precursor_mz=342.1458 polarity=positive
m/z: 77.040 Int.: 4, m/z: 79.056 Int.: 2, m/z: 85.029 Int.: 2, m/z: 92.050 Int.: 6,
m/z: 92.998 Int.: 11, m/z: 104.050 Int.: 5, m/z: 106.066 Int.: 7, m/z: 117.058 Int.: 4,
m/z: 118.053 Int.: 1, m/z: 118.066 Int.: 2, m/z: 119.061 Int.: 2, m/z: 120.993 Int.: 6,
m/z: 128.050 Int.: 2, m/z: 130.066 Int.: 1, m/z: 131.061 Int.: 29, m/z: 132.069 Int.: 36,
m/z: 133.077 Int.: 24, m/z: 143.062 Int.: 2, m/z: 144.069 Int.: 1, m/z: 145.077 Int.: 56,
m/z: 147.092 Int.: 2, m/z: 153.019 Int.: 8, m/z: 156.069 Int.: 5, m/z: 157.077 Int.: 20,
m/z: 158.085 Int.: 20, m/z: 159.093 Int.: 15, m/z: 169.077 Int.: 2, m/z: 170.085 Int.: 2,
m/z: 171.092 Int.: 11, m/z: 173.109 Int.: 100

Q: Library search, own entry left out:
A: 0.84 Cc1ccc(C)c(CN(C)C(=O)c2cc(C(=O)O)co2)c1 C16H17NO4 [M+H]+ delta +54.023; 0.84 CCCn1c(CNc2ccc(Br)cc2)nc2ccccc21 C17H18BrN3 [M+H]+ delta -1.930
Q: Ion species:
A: [M+H]+
Q: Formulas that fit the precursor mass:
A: C13H22F3N3O2S (+0.1 ppm), C18H19N3O4 (+2.8 ppm), C13H19F4N3O3 (+6.7 ppm); 55 CHNOPSFCl formulas within 10 ppm
Q: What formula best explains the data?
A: C18H19N3O4
Q: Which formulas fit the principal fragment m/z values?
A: 173.109 C11H13N2+, 145.077 C9H9N2+, 133.077 C8H9N2+, 132.069 C8H8N2+, 131.061 C8H7N2+
Q: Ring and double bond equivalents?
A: 11
Q: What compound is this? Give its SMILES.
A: COC(=O)c1coc(C(=O)NCCCc2nc3ccccc3n2C)c1
Q: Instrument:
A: Bruker timsTOF Pro 2
Q: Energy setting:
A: 60 eV
Q: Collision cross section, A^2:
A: 185.8
